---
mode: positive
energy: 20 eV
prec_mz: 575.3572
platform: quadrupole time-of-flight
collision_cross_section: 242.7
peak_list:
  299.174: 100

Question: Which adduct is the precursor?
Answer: [2M+Na]+
Question: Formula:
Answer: C16H24N2O2
Question: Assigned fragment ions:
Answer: 299.174 C16H24N2NaO2+
